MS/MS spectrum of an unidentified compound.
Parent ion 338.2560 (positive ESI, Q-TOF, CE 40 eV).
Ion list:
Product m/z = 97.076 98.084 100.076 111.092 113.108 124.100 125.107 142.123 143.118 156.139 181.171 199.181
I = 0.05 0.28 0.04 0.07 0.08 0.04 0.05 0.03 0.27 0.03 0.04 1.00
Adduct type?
[M+H]+
Assigned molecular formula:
C17H31N5O2
Give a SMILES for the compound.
Cc1cc(NC(=O)CN2CCN(CC(O)C(C)(C)C)CC2)n(C)n1
What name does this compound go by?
N-(1,3-dimethyl-1H-pyrazol-5-yl)-2-[4-(2-hydroxy-3,3-dimethylbutyl)piperazin-1-yl]acetamide
